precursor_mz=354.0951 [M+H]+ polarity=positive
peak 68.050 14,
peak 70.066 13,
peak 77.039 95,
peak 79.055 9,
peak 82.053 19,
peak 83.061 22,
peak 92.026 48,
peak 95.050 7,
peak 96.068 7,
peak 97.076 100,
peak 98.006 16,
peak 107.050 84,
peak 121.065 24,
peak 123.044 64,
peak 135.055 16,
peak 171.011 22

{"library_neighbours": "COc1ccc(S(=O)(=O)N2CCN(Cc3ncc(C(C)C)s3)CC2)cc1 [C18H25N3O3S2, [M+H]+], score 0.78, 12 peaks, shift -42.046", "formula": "C15H19N3O3S2", "fragments": "107.050 C7H7O+; 97.076 C5H9N2+; 77.039 C6H5+", "rdbe": "8", "smiles": "COc1ccc(S(=O)(=O)N2CCN(Cc3nccs3)CC2)cc1", "instrument": "Bruker timsTOF Pro 2", "collision_energy": "60 eV", "ccs": "181.7"}
